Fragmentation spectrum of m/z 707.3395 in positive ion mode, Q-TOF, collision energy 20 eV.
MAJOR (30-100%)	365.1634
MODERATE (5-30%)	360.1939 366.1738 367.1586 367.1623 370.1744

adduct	[2M+Na]+
formula	C20H26N2OS
precursor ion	C40H52N4NaO2S2+
